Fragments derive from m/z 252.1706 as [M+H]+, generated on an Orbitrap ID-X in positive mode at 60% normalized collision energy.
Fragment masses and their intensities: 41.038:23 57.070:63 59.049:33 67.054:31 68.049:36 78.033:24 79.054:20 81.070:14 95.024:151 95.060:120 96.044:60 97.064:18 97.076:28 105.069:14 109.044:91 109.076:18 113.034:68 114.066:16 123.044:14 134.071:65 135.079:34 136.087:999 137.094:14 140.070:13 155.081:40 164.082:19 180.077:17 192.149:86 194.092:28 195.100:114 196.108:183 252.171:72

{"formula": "C13H21N3O2", "smiles": "COC(=O)C1CCn2c(nnc2CC(C)(C)C)C1"}
